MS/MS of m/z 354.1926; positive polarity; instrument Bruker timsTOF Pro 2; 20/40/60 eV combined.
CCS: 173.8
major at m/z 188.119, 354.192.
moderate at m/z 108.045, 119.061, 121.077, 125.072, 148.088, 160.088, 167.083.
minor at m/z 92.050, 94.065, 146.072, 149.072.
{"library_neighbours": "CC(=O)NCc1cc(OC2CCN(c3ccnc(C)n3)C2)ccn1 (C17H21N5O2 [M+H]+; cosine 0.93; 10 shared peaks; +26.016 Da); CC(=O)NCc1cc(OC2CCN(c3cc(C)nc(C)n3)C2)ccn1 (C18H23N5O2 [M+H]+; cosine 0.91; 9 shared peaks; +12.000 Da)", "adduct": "[M+H]+", "formula": "C19H23N5O2", "smiles": "CC(=O)NCc1cc(OC2CCN(c3ccnc(C4CC4)n3)C2)ccn1", "name": "N-[(4-{[1-(2-cyclopropylpyrimidin-4-yl)pyrrolidin-3-yl]oxy}pyridin-2-yl)methyl]acetamide"}
